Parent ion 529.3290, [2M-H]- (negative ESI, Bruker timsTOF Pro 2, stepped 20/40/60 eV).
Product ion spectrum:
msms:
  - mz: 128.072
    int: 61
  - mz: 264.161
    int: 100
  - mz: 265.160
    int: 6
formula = C15H23NO3
smiles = C1CC(C(=O)O)CCN1C(=O)C=C1CCC(C)CC1
